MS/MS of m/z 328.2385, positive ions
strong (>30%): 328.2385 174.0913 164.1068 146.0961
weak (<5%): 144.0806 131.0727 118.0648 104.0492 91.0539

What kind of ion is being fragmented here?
[M+H]+
If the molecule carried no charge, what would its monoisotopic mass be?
327.2311
Which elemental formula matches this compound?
C20H29N3O
Assign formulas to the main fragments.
174.0913 C11H12NO+; 164.1068 C10H14NO+; 146.0961 C10H12N+; 118.0648 C8H8N+
2D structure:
O=C(c1cccc(N2CCCC2)c1)N1CCCC(C2CCNC2)C1
Instrument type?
Orbitrap ID-X
CE:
NCE 20/45/60 merged
